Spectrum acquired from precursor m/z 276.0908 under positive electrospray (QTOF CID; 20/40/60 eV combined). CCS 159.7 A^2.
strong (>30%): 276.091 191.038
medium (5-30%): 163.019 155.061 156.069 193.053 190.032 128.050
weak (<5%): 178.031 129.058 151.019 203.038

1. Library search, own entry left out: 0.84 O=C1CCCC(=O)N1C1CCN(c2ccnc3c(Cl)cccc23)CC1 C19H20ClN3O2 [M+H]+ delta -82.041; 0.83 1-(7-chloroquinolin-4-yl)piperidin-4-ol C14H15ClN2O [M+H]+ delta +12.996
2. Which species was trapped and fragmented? [M+H]+
3. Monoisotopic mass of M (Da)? 275.0825
4. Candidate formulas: C10H15FN3O3P (+0.1 ppm), C8H18FNO6S (-1.3 ppm), C14H14ClN3O (+3.6 ppm), C9H19F2NO2S2 (+3.6 ppm); 30 CHNOPSFCl formulas within 10 ppm
5. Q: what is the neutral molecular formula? C14H14ClN3O
6. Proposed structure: CN(c1ccnc2c(Cl)cccc12)C1CCNC1=O
